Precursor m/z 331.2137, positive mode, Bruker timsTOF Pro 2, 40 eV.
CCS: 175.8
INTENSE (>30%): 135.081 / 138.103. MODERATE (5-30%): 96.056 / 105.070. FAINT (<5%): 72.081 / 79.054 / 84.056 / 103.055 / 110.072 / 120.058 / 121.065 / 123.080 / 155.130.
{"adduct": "[M+H]+", "formula": "C18H26N4O2", "name": "3-(3-methoxyphenyl)-N-[2-methyl-1-(5-methyl-4H-1,2,4-triazol-3-yl)propyl]butanamide", "smiles": "COc1cccc(C(C)CC(=O)NC(c2nnc(C)[nH]2)C(C)C)c1"}
